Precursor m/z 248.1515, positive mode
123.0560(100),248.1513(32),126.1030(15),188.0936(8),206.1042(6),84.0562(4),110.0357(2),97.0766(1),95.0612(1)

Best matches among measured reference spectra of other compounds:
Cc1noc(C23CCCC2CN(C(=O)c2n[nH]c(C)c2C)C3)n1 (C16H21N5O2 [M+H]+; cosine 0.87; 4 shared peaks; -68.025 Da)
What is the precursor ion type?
[M+H]+
Formula:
C12H17N5O
Can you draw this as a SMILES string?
CCCn1nccc1NC(=O)c1n[nH]c(C)c1C
Instrument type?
Bruker timsTOF Pro 2
CE:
20/40/60 eV combined
